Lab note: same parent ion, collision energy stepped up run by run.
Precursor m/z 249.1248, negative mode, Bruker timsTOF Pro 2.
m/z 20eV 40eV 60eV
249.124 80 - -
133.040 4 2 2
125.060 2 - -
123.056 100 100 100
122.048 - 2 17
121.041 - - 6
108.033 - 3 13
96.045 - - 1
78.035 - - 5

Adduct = [M-H]-
Formula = C13H18N2O3
Smiles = Cc1ccc(NC(=O)C(C)(O)C2CCC2)c(O)n1
